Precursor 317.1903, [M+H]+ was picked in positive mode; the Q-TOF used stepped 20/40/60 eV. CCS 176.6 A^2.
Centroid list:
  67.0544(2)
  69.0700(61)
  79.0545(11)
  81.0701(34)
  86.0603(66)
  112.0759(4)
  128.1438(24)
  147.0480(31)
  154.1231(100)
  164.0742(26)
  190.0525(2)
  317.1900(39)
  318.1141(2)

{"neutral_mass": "316.1821", "precursor_ion": "C15H29N2O3S+", "fragments": "154.1231 C9H16NO+, 86.0603 C4H8NO+, 69.0700 C5H9+", "formula": "C15H28N2O3S", "rdbe": "3", "groups": "urea", "smiles": "CC(C)N(CC1CCC1)C(=O)NCC1CCS(=O)(=O)CC1", "name": "3-(cyclobutylmethyl)-1-[(1,1-dioxo-1lambda6-thian-4-yl)methyl]-3-(propan-2-yl)urea"}
